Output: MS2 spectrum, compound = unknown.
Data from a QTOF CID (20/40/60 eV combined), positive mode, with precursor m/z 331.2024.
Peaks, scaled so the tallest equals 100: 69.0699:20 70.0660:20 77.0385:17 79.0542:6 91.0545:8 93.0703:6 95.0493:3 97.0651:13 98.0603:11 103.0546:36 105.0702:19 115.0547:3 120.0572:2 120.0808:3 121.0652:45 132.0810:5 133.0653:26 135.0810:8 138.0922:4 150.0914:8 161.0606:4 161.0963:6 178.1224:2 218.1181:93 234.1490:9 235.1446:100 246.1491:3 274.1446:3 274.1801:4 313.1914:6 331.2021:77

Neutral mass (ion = [M+H]+): 331.2024 - 1.0073 = 330.1951 Da.
Tolerance 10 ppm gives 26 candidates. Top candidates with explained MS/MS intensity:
C12H26N8OS +0.3 ppm, 99%
C19H26N2O3 +2.4 ppm, 100%
C12H23FN8O2 +7.0 ppm, 99%
The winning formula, C19H26N2O3, shows a +2.4 ppm deviation and RDBE 8.
My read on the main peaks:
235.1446 C13H19N2O2+, loss of C6H8O
218.1181 C13H16NO2+, loss of C6H11NO
133.0653 C9H9O+, loss of C10H18N2O2
121.0652 C8H9O+, loss of C11H18N2O2
105.0702 C8H9+, loss of C11H18N2O3
103.0546 C8H7+, loss of C11H20N2O3
77.0385 C6H5+, loss of C13H22N2O3; phenyl
70.0660 C4H8N+, loss of C15H19NO3
69.0699 C5H9+, loss of C14H18N2O3
Likely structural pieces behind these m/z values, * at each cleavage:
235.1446 *NCCc1ccc(OCC(=O)NC2CC2)cc1
218.1181 *CCc1ccc(OCC(=O)NC2CC2)cc1
133.0653 *CCc1ccc(OC*)cc1
105.0702 *CCc1ccc(*)cc1
All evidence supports C19H26N2O3 with the connectivity CC1CC(C(=O)NCCc2ccc(OCC(=O)NC3CC3)cc2)C1.
